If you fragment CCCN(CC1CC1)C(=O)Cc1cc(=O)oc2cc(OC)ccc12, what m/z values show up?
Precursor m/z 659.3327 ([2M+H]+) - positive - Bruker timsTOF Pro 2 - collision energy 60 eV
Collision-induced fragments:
72.081 26 | 98.060 34 | 114.128 72 | 140.108 45 | 191.071 100 | 217.050 73 | 276.124 35 | 330.171 99
